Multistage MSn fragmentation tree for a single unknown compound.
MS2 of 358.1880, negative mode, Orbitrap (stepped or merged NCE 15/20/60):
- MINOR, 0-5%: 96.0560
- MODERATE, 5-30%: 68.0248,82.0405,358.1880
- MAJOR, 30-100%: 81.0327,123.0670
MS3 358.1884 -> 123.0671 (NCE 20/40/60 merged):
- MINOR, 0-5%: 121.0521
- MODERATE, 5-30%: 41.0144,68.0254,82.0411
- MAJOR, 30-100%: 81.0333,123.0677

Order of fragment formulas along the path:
C18H24N5O3- -(C13H17NO3)-> C5H7N4-
Q: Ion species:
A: [M-H]-
Q: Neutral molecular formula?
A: C18H25N5O3
Q: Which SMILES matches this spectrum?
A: COc1ccc(CC(C)CNC(=O)N2CCn3cnnc3C2)cc1OC
